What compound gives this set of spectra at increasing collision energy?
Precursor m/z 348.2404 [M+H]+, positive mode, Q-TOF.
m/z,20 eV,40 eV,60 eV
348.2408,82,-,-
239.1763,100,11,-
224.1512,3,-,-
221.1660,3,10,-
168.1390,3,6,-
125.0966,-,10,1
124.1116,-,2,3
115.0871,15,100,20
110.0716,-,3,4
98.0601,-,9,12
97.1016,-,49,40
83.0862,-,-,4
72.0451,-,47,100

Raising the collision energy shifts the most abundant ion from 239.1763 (C13H23N2O2+) to 72.0451 (C3H6NO+).
{"fragments": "239.1763 C13H23N2O2+, 125.0966 C8H13O+, 115.0871 C5H11N2O+, 98.0601 C5H8NO+, 97.1016 C7H13+, 72.0451 C3H6NO+", "formula": "C18H29N5O2", "smiles": "CC(NC(=O)CC1CCCCC1)C(=O)NCCn1cnnc1C1CC1"}
